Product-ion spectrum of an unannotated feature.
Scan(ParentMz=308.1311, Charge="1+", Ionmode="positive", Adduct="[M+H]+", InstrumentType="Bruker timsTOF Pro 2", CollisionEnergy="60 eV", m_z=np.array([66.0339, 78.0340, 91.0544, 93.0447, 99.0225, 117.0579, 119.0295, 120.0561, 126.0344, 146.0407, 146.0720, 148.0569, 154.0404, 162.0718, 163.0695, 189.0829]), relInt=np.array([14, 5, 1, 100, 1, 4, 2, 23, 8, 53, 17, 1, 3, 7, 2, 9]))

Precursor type [M+H]+; M(neutral) = 308.1311 - 1.0073 = 307.1238 Da.
31 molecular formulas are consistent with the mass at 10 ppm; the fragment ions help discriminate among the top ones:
C17H14FN5 +1.6 ppm, 99%
C10H22N5O2PS +2.1 ppm, 87%
C14H15F2N5O -2.1 ppm, 99%
C16H19ClFN3 -4.3 ppm, 99%
C14H18FN5S -9.3 ppm, 99%
Coverage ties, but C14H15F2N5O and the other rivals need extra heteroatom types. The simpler C17H14FN5 is right (+1.6 ppm; RDBE 13).
Which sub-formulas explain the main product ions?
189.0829 C11H10FN2+, loss of C6H5N3
146.0720 C8H8N3+, loss of C9H7FN2
146.0407 C9H5FN+, loss of C8H10N4
126.0344 C9H4N+, loss of C8H11FN4
120.0561 C6H6N3+, loss of C11H9FN2
Possible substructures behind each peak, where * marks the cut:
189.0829 *C(C)Nc1ccc2ccc(F)cc2n1
146.0720 *C(C)c1nnc2ccccn12
146.0407 *c1ccc2ccc(F)cc2n1
126.0344 *c1ccc2ccc(*)nc2c1
Output: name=7-fluoro-N-(1-{[1,2,4]triazolo[4,3-a]pyridin-3-yl}ethyl)quinolin-2-amine; formula=C17H14FN5; smiles=CC(Nc1ccc2ccc(F)cc2n1)c1nnc2ccccn12
